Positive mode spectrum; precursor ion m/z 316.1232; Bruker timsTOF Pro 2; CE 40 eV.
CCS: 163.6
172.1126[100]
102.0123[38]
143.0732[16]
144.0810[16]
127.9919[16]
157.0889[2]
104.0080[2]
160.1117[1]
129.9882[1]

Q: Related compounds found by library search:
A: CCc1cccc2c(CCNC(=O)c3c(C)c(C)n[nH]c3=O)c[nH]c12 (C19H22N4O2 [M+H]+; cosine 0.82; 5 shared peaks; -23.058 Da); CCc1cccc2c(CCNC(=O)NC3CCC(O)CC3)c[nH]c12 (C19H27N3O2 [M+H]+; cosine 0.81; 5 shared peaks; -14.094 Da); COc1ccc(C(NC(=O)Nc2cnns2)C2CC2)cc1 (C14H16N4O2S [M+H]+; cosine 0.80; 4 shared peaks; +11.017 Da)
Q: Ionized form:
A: [M+H]+
Q: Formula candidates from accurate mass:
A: C15H17N5OS (+1.7 ppm), C12H18FN5O2S (-1.9 ppm), C11H19F2NO7 (+9.4 ppm); 43 CHNOPSFCl formulas within 10 ppm
Q: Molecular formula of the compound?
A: C15H17N5OS
Q: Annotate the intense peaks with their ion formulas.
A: 172.1126 C12H14N+; 143.0732 C10H9N+; 102.0123 C2H4N3S+
Q: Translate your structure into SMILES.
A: CCc1cccc2c(CCNC(=O)Nc3nncs3)c[nH]c12
